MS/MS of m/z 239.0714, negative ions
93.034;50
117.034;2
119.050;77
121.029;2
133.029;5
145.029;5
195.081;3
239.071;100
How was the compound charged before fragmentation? [M-H]-. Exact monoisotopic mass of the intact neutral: 240.0786. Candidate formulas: C15H12O3 (+0.1 ppm), C6H14FN4O3P (-0.3 ppm), C10H15F3OS (-3.7 ppm), C9H13N4O2P (+4.4 ppm), C12H13FO4 (-4.6 ppm); 12 CHNOPSFCl formulas within 5 ppm. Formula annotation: C15H12O3. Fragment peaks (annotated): 195.081 C14H11O-; 145.029 C9H5O2-; 133.029 C8H5O2-; 119.050 C8H7O-; 93.034 C6H5O-. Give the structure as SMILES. c1ccc2c(c1)C(=O)CC(O)(c1ccccc1)O2. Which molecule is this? 2-hydroxyflavanone. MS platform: Orbitrap ID-X. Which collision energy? 20% (normalized).
